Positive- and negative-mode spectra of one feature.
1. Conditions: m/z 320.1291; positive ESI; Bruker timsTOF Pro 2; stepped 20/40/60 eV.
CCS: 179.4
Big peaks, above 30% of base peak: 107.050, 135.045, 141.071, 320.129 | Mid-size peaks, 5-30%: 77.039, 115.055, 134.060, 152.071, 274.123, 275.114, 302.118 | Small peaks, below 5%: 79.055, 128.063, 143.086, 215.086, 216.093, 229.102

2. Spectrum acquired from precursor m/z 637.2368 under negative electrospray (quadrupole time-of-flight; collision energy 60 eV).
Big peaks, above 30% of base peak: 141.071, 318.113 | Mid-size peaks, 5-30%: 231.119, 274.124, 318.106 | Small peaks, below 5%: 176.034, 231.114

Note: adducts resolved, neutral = 319.1218 from 320.1291 as [M+H]+, 319.1220 from 637.2368 as [2M-H]-.
What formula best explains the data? C20H17NO3
Product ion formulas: from the [2M-H]- precursor, 318.113 C20H16NO3-, 274.124 C19H16NO-, 141.071 C11H9-
Compound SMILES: OC(=O)c1ccc(CNC(=O)Cc2cccc3ccccc23)cc1
